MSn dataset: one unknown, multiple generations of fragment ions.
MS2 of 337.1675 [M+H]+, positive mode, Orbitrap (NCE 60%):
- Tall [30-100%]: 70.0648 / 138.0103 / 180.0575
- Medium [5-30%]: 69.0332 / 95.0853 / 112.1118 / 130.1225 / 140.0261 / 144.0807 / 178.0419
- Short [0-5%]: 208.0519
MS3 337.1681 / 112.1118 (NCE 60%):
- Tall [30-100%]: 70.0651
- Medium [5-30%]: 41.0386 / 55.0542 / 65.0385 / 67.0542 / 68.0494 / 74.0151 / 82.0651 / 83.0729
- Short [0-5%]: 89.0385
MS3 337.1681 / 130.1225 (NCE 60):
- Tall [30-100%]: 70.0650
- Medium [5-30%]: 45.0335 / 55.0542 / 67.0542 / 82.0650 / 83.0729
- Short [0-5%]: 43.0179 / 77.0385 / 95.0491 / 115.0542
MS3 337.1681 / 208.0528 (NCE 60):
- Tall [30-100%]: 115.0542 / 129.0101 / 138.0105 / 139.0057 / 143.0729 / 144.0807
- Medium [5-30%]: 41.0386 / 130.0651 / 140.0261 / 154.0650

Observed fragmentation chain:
C18H26ClN2O2+, minus C11H12ClNO2 gives C7H14N+
C18H26ClN2O2+, minus C11H10ClNO gives C7H16NO+
C18H26ClN2O2+, minus C7H15NO gives C11H11ClNO+
Question: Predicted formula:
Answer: C18H25ClN2O2
Question: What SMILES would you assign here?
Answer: CC(O)CC1CCCN1C(=O)C1CCN(c2ccccc2Cl)C1
